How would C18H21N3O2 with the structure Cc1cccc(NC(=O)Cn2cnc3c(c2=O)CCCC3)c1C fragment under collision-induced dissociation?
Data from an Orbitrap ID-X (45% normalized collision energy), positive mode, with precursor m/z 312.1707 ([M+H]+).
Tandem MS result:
124.0755 24
134.0963 113 C9H12N+
147.0675 26 C9H9NO+
151.0865 999 C8H11N2O+
162.0910 51 C10H12NO+
163.0868 61 C9H11N2O+
191.0814 45 C10H11N2O2+
312.1720 140
